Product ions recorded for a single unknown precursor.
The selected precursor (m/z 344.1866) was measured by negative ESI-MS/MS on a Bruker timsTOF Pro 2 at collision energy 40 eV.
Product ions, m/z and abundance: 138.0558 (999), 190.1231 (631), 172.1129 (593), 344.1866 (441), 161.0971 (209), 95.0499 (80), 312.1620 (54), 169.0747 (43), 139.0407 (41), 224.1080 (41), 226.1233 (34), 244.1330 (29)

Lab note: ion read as [M-H]-, so M = 344.1866 + 1.0073 = 345.1939 Da.
Searched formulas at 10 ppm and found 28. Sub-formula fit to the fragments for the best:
C20H27NO4 -0.4 ppm, 100%
C13H27N7O2S -2.4 ppm, 96%
C14H28N5O3P +2.6 ppm, 100%
C13H24FN7O3 +4.1 ppm, 98%
C18H24FN5O -7.6 ppm, 97%
Tie-break: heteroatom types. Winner C20H27NO4 (-0.4 ppm, RDBE 8); runner-up C14H28N5O3P needs more element kinds.
Explaining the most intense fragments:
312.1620 C19H22NO3-, loss of methanol (CH4O)
190.1231 C12H16NO-, loss of C8H10O3
172.1129 C12H14N-, loss of C8H12O4
169.0747 C8H11NO3-, loss of C12H15O
161.0971 C11H13O-, loss of C9H13NO3
138.0558 C7H8NO2-, loss of C13H18O2
95.0499 C6H7O-, loss of C14H19NO3
So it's COc1ccccc1C1(CNC(=O)C2CCC(C(=O)O)C2)CCCC1, which fits C20H27NO4.
